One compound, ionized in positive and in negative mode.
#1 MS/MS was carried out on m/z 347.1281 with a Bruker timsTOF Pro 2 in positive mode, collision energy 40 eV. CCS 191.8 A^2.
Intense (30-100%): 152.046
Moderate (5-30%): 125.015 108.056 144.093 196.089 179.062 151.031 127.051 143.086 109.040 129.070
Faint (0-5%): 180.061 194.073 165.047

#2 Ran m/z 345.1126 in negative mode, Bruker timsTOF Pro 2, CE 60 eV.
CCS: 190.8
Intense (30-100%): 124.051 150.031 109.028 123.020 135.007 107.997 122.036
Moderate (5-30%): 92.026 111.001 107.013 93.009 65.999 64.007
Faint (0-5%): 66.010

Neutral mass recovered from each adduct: 346.1208 from 347.1281 as [M+H]+, 346.1199 from 345.1126 as [M-H]-.
Molecular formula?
C17H19ClN4O2
Dominant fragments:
from the [M+H]+ precursor, 196.089 C11H15ClN+, 152.046 C6H6N3O2+, 144.093 C11H12+, 125.015 C7H6Cl+, 108.056 C5H6N3+
Proposed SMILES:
COc1nccc(NC(=O)N2CCC(c3ccc(Cl)cc3)CC2)n1
